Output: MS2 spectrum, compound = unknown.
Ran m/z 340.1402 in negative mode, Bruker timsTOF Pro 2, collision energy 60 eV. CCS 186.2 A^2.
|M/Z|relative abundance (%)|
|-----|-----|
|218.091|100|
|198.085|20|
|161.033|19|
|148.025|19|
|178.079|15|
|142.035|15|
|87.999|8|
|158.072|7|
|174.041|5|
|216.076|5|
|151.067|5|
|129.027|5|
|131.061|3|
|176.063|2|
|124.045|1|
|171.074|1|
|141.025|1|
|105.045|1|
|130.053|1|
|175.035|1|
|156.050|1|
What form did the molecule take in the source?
[M-H]-
What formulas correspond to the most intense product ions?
218.091 C9H11F3N3-, 216.076 C9H9F3N3-, 198.085 C9H10F2N3-, 178.079 C9H9FN3-, 161.033 C6H4F3N2-, 158.072 C9H8N3-, 151.067 C8H8FN2-, 129.027 C5H3F2N2-
Chemical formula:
C15H18F3N5O
Detected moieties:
amide; piperidine; imidazole; pyrazole; trifluoromethyl
Predicted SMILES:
Cn1nccc1CC(=O)N1CCCC(c2ncc(C(F)(F)F)[nH]2)C1
